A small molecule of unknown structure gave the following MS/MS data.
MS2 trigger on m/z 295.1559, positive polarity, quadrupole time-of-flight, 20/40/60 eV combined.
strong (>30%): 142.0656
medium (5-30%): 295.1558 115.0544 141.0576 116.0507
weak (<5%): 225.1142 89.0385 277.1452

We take [M+H]+, so the intact neutral weighs 295.1559 - 1.0073 = 294.1486 Da.
Within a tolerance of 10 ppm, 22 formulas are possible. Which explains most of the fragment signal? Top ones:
C17H18N4O +1.9 ppm, 96%
C14H19FN4O2 -2.0 ppm, 97%
C15H23N2O2P -3.7 ppm, 92%
C10H15FN10 +7.2 ppm, 95%
Fragment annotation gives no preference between C17H18N4O and C14H19FN4O2; C17H18N4O is the formula (+1.9 ppm, RDBE 11).
Taking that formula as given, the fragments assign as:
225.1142 C13H13N4+, loss of C4H6O
142.0656 C10H8N+, loss of C7H11N3O
141.0576 C10H7N+, loss of C7H12N3O
Our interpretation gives N-{1-[(quinolin-8-yl)methyl]-1H-pyrazol-3-yl}butanamide (C17H18N4O): CCCC(=O)Nc1ccn(Cc2cccc3cccnc23)n1
